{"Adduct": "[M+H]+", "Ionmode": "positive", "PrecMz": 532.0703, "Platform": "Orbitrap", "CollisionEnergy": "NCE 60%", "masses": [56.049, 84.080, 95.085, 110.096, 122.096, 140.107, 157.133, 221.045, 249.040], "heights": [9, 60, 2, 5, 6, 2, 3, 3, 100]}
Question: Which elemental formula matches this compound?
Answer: C21H21F3IN3O2
Question: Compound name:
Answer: Cobimetinib
Question: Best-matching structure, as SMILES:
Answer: O=C(c1ccc(F)c(F)c1Nc1ccc(I)cc1F)N1CC(O)(C2CCCCN2)C1
